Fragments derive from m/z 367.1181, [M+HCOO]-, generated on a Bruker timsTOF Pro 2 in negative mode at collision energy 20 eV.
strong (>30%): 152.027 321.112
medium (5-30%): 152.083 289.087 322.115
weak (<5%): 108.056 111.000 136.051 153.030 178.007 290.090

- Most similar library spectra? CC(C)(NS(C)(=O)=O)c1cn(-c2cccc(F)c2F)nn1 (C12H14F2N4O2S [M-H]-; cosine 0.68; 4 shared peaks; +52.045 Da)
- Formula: C15H19ClN4O2
- Determine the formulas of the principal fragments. 321.112 C15H18ClN4O2-, 289.087 C14H14ClN4O-, 152.083 C7H10N3O-, 152.027 C8H7ClN-, 111.000 C6H4Cl-
- Groups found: methoxy, urea, benzene ring, pyrazole, aryl chloride
- Suggested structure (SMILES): COCC(NC(=O)NCc1ccnn1C)c1ccc(Cl)cc1
